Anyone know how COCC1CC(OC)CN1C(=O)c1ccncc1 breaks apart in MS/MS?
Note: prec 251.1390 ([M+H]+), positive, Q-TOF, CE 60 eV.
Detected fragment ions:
strong (>30%): 79.042 80.049
medium (5-30%): 78.034 93.058
weak (<5%): 68.050 108.044 119.061 159.092
CCS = 159.0
